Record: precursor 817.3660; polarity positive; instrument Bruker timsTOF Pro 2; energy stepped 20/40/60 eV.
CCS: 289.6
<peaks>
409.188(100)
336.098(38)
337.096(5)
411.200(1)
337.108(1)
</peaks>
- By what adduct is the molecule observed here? [2M+H]+
- MONOISOTOPIC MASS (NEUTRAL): 408.1798
- Anyone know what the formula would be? C22H24N4O4
- Molecular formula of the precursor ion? C44H49N8O8+
- Which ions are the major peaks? 336.098 C18H14N3O4+
- Which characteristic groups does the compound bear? amide; benzene ring; pyrimidine
- Structure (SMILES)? CCN(CC)C(=O)c1cccc(NC(=O)c2ccc3c(=O)n(CC)c(=O)[nH]c3c2)c1
